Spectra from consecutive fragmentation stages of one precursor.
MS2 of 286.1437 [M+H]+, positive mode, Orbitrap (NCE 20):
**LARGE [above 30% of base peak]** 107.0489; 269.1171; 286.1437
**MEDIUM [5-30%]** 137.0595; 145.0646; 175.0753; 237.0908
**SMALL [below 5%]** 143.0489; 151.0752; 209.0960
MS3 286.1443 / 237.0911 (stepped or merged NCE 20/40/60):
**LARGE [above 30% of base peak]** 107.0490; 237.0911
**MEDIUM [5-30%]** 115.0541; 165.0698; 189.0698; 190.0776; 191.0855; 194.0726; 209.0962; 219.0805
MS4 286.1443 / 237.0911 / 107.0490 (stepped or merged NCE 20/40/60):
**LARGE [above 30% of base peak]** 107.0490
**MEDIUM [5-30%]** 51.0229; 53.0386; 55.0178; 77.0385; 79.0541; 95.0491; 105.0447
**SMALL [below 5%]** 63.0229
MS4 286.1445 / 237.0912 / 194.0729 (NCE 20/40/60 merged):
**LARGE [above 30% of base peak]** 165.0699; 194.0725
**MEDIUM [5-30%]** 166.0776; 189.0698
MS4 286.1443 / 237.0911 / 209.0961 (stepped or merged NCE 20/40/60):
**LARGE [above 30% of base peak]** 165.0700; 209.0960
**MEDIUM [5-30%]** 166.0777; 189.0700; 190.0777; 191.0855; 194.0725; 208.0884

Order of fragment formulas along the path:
C17H20NO3+, minus CH7NO gives C16H13O2+, minus C9H6O gives C7H7O+
C17H20NO3+, minus CH7NO gives C16H13O2+, minus C2H3O gives C14H10O+
C17H20NO3+, minus CH7NO gives C16H13O2+, minus CO gives C15H13O+
1. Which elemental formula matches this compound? C17H19NO3
2. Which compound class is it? Organoheterocyclic compounds / Isoquinolines and derivatives
3. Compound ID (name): Coclaurine
4. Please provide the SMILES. COc1cc2c(cc1O)C(Cc1ccc(O)cc1)NCC2
5. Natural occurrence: Annona muricata, Stephania excentrica, Ziziphus jujuba and others
